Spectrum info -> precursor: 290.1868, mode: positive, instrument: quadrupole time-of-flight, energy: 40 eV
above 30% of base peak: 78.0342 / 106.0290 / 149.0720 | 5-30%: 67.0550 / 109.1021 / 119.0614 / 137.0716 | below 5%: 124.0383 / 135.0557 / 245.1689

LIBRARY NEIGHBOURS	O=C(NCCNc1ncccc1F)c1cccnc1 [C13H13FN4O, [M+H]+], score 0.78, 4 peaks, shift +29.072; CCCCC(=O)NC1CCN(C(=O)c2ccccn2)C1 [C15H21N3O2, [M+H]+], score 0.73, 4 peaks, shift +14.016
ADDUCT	[M+H]+
FORMULA	C16H23N3O2
PRECURSOR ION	C16H24N3O2+
FRAGMENTS	149.0720 C8H9N2O+, 137.0716 C7H9N2O+, 109.1021 C8H13+, 106.0290 C6H4NO+, 78.0342 C5H4N+
SMILES	O=C(N)CN(CCC1CCCCC1)C(=O)c1ccccn1
NAME	2-[N-(2-cyclohexylethyl)-1-(pyridin-2-yl)formamido]acetamide
